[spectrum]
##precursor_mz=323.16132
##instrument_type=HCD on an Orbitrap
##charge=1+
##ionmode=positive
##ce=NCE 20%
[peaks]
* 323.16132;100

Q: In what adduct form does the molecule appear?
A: [M+H]+
Q: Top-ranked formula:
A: C17H18N6O
